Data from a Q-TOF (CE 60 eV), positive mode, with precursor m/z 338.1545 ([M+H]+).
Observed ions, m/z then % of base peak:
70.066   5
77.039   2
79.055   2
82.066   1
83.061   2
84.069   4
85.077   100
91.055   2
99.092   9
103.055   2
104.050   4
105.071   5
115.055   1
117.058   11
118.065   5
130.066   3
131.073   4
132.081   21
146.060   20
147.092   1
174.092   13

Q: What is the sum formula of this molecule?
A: C16H23N3O3S
Q: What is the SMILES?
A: CC(=O)N1CCCc2ccc(S(=O)(=O)N3CCNCC3C)cc21
